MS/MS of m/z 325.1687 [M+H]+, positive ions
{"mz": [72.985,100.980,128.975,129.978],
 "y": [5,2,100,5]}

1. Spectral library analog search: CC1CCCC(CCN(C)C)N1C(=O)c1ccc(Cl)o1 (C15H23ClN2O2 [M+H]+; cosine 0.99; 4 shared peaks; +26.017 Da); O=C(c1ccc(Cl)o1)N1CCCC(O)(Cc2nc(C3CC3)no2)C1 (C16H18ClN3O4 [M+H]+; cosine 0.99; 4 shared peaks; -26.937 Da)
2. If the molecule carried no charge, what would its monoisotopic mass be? 324.1605
3. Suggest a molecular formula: C17H25ClN2O2
4. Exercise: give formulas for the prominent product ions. 128.975 C5H2ClO2+, 72.985 C3H2Cl+
5. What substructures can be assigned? amide; tertiary amine; furan; aryl chloride
6. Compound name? 1-(5-chlorofuran-2-carbonyl)-4-(cyclohexylmethyl)-1,4-diazepane
7. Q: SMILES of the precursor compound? c1(Cl)ccc(C(=O)N2CCCN(CC3CCCCC3)CC2)o1
8. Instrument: Bruker timsTOF Pro 2
9. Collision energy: 60 eV
10. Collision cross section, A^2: 176.5
